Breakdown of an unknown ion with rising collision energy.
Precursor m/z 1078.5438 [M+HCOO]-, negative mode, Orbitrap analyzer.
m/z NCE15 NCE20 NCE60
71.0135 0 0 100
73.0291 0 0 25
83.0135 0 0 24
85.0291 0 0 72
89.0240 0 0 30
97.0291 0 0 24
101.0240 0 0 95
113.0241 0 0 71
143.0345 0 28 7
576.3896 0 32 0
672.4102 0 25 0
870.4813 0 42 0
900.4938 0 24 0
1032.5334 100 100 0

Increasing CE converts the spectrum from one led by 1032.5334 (C50H82NO21-) to one led by 71.0135 (C3H3O2-).
Formula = C50H83NO21
Class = Lipids and lipid-like molecules > Steroids and steroid derivatives > Steroidal glycosides
Name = Tomatine
Smiles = CC1CCC2(NC1)OC1CC3C4CCC5CC(OC6OC(CO)C(OC7OC(CO)C(O)C(OC8OCC(O)C(O)C8O)C7OC7OC(CO)C(O)C(O)C7O)C(O)C6O)CCC5(C)C4CCC3(C)C1C2C
